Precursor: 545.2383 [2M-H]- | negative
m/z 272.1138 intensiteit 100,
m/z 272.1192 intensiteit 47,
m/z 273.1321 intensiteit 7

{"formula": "C13H15N5O2", "instrument": "Bruker timsTOF Pro 2", "collision_energy": "20 eV", "ccs": "221.7"}
